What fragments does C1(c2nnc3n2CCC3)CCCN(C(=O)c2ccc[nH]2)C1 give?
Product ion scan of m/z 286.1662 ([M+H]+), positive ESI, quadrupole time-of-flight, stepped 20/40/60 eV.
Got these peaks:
strong (>30%): 164.1187 [C9H14N3+] 193.1452 [C10H17N4+] 286.1665 [C15H20N5O+]
medium (5-30%): 94.0291 [C5H4NO+] 124.0873 [C6H10N3+] 136.0875 [C7H10N3+] 176.1185 [C10H14N3+] 219.1240 [C11H15N4O+]
weak (<5%): 70.0651 [C4H8N+] 122.0716 [C6H8N3+] 123.0793 148.0872 [C8H10N3+] 150.1031 [C8H12N3+] 162.1028 [C9H12N3+]
